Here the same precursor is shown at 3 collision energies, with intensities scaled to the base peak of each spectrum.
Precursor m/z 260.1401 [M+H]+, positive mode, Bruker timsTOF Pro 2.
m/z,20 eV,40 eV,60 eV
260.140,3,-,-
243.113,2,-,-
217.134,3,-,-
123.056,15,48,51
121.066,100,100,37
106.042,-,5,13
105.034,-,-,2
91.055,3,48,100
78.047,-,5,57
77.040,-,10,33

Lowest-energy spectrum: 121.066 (C8H9O+) on top. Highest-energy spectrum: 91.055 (C7H7+) on top.
1. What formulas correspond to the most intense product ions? 123.056 C6H7N2O+, 121.066 C8H9O+, 91.055 C7H7+, 78.047 C6H6+, 77.040 C6H5+
2. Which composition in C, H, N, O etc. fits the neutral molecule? C14H17N3O2
3. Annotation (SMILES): COc1cccc(CNC(=O)c2cc(C)n(C)n2)c1
4. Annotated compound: N-[(3-methoxyphenyl)methyl]-1,5-dimethyl-1H-pyrazole-3-carboxamide
